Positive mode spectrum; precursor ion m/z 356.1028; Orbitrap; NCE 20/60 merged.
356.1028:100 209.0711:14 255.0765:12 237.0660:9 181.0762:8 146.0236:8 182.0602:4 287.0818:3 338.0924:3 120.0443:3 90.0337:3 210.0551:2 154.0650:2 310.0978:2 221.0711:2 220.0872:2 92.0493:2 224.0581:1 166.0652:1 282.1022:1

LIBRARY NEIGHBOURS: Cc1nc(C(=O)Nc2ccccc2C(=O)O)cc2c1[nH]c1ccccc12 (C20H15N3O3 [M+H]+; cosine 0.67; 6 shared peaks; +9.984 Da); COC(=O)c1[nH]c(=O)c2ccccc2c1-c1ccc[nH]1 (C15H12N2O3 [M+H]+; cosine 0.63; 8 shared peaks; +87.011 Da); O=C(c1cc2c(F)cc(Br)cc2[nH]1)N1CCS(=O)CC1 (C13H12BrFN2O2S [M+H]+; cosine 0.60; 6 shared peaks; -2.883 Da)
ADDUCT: [M+H]+
FORMULA: C21H13N3O3
PRECURSOR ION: C21H14N3O3+
FRAGMENTS: 237.0660 C14H9N2O2+, 209.0711 C13H9N2O+, 182.0602 C12H8NO+
CLASS: Organoheterocyclic compounds > Diazanaphthalenes > Benzodiazines
SMILES: O=C1Nc2ccccc2-c2nc3ccccc3c(=O)n2-c2c(O)cccc21
REPORTED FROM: Malbranchea circinata
